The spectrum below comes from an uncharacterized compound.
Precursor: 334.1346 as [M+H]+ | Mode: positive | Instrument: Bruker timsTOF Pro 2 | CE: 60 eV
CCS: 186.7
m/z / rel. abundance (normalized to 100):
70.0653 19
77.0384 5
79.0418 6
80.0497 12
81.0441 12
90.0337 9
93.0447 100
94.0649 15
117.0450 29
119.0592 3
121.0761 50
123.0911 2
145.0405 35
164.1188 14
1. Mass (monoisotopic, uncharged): 333.1259
2. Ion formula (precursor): C15H20N5O2S+
3. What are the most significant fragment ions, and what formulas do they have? 164.1188 C9H14N3+; 145.0405 C8H5N2O+; 121.0761 C7H9N2+; 117.0450 C7H5N2+; 94.0649 C6H8N+; 93.0447 C5H5N2+; 81.0441 C4H5N2+; 70.0653 C4H8N+
4. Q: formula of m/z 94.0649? C6H8N+
5. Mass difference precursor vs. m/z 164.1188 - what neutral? C6H6N2O2S
6. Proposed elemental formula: C15H19N5O2S
7. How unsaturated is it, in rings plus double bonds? 9
8. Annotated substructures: amide; tertiary amine; piperidine; thiophene; pyrazole
9. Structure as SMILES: c1(C2CCN(CC(=O)Nc3sccc3C(N)=O)CC2)cn[nH]c1
